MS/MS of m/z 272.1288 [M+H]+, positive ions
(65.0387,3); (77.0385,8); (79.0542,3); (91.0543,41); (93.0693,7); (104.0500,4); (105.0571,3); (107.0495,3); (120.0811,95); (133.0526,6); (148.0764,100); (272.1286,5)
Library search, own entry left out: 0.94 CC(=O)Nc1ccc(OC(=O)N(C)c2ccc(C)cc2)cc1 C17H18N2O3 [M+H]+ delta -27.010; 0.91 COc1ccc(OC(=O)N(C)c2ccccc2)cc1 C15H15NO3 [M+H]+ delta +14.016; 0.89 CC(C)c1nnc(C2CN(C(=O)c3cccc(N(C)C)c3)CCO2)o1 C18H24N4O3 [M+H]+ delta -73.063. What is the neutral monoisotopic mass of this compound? 271.1208. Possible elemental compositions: C8H19ClFN5O2 (+1.4 ppm), C16H17NO3 (+2.5 ppm), C7H22N5O2PS (-6.1 ppm), C9H14FN7O2 (+8.2 ppm); 21 CHNOPSFCl formulas within 10 ppm. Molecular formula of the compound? C16H17NO3. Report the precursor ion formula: C16H18NO3+. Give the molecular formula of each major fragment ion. 148.0764 C9H10NO+; 133.0526 C8H7NO+; 120.0811 C8H10N+; 107.0495 C7H7O+; 104.0500 C7H6N+; 93.0693 C7H9+; 91.0543 C7H7+; 77.0385 C6H5+. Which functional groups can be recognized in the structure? methoxy; carbamate; benzene ring. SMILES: COc1ccc(OC(=O)N(C)c2ccc(C)cc2)cc1. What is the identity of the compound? 4-methoxyphenyl N-methyl-N-(4-methylphenyl)carbamate. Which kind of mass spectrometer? Bruker timsTOF Pro 2. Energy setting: stepped 20/40/60 eV. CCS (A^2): 164.2.
